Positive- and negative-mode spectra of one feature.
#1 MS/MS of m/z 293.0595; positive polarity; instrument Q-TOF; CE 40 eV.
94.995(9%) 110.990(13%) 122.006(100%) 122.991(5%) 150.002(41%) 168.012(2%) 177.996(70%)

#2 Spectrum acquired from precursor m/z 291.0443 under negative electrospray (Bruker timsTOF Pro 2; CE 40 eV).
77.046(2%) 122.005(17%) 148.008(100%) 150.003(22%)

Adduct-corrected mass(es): 292.0522 from 293.0595 as [M+H]+; 292.0516 from 291.0443 as [M-H]-.
- What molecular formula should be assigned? C13H12N2O4S
- Identify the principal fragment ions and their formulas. from the [M-H]- precursor, 150.003 C7H4NOS-
- Top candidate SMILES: c1ccc(-c2ocnc2C(=O)N2CCCC2C(=O)O)s1
